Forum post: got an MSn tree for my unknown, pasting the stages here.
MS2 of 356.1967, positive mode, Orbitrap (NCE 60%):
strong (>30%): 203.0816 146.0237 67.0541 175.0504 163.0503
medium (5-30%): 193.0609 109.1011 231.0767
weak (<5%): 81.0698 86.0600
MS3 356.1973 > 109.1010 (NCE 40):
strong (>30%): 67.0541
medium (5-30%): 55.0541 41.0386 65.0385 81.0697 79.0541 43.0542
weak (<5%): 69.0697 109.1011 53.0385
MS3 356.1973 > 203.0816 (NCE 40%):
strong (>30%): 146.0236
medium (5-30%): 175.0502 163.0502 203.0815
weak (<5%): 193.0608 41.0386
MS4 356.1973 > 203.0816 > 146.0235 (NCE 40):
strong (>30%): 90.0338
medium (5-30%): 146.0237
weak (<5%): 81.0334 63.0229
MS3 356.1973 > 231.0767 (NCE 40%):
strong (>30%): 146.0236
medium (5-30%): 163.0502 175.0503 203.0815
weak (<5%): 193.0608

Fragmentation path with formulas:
C20H26N3O3+ -(C12H13N3O3)-> C8H13+
C20H26N3O3+ -(C9H15NO)-> C11H11N2O2+ -(C3H7N)-> C8H4NO2+
C20H26N3O3+ -(C8H15N)-> C12H11N2O3+
- What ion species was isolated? [M+H]+
- Based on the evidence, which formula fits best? C20H25N3O3
- Structure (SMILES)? O=C(CCCn1c(=O)[nH]c2ccccc2c1=O)NCCC1=CCCCC1
